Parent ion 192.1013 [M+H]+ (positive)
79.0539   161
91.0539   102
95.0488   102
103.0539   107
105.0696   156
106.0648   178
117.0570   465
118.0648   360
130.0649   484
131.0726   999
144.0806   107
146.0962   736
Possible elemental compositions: C6H14ClN5 (+1.3 ppm), C11H13NO2 (-3.2 ppm). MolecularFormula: C11H13NO2. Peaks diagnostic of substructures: 91.0539 = benzyl/tropylium. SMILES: c1cccc2c1NC(C)CC2C(=O)O. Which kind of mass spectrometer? Orbitrap ID-X. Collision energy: NCE 60.
